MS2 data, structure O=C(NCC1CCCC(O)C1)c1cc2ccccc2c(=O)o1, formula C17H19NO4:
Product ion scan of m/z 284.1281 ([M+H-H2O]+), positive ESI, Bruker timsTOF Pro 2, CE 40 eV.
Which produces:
strong (>30%): 145.0289 [C9H5O2+]
medium (5-30%): 89.0390 95.0859 [C7H11+] 117.0340 [C8H5O+] 67.0541 [C5H7+]
weak (<5%): 93.0702 [C7H9+] 173.0237 [C10H5O3+]
